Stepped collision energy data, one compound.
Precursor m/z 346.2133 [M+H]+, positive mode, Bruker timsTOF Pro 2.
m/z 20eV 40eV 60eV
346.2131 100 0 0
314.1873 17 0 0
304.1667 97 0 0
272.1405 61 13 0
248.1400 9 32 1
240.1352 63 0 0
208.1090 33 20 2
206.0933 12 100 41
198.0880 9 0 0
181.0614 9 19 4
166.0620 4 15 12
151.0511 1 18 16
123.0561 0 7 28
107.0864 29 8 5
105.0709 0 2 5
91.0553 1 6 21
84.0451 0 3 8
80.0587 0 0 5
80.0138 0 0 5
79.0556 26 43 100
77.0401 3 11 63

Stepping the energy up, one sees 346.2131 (C19H28N3O3+) lose its lead to 79.0556 (C6H7+).
{"fragments": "314.1873 C18H24N3O2+; 304.1667 C16H22N3O3+; 272.1405 C15H18N3O2+; 248.1400 C13H18N3O2+; 240.1352 C11H18N3O3+; 208.1090 C10H14N3O2+; 206.0933 C10H12N3O2+; 181.0614 C8H9N2O3+", "formula": "C19H27N3O3", "smiles": "COCCn1nc(C(=O)N(CC2CC3C=CC2C3)C(C)C)ccc1=O"}
